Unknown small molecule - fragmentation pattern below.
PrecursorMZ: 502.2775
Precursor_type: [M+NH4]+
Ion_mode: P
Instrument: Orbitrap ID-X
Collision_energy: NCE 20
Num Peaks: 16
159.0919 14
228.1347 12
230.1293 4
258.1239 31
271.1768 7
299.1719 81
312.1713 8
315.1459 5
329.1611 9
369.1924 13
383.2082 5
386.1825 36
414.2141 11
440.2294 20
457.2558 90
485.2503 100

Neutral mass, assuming [M+NH4]+: 502.2775 - 18.0338 = 484.2437 Da.
With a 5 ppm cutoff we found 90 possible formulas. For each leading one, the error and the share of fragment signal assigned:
C23H38FN4O2PS -0.1 ppm, 98%
C15H34FN10O5P +0.3 ppm, 100%
C24H32N6O5 +0.5 ppm, 100%
C22H34F2N6O2S +1.0 ppm, 98%
Result: C24H32N6O5 (+0.5 ppm, RDBE 12). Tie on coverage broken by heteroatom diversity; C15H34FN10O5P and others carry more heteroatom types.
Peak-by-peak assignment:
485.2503 C24H33N6O5+, loss of ammonia from the adduct (H3N)
457.2558 C23H33N6O4+, loss of formamide (or NH3 + CO) (CH3NO)
159.0919 C10H11N2+, loss of C14H25N5O5; tryptophan immonium
These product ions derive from O=C1NC(Cc2c[nH]c3ccccc23)C(=O)NC(C)C(=O)NC(C(C)C)C(=O)NCC(=O)NC1C, molecular formula C24H32N6O5.
